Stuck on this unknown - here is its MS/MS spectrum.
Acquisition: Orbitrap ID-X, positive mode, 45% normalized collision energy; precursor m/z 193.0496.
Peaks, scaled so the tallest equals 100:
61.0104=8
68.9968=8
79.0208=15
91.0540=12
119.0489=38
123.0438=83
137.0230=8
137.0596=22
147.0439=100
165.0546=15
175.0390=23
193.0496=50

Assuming [M+H]+, subtracting the adduct gives 193.0496 - 1.0073 = 192.0423 Da for the neutral.
3 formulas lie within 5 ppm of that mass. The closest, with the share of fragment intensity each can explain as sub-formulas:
C10H8O4 +0.3 ppm, 93%
C8H10F2OS +1.5 ppm, 24%
C5H9ClN4O2 +4.8 ppm, 2%
The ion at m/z 147.0439 discriminates the candidates: C10H8O4 gives C9H7O2+, while C8H10F2OS offers no subformula.
C10H8O4 explains the most fragment signal, so it is taken as the formula (+0.3 ppm, 7 rings plus double bonds).
Major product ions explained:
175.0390 C10H7O3+, loss of water (H2O)
165.0546 C9H9O3+, loss of carbon monoxide (CO)
147.0439 C9H7O2+, loss of CH2O2
So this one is 1,3,6,8-Tetrahydroxynaphthalene, C10H8O4, with SMILES Oc1cc(O)c2c(O)cc(O)cc2c1.
Where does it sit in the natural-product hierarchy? Polyketides; Naphthalenes; Naphthalenes and derivatives
Occurrence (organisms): Aspergillus fumigatus, Aspergillus flavus
